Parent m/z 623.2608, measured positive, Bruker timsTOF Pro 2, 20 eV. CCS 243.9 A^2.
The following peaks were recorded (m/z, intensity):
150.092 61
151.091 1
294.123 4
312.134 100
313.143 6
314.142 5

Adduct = [2M+H]+
Formula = C17H17N3O3
Fragments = 312.134 C17H18N3O3+; 294.123 C17H16N3O2+; 150.092 C9H12NO+
Smiles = O=C(NCC(=O)N1CCCc2cccc(O)c21)c1cccnc1
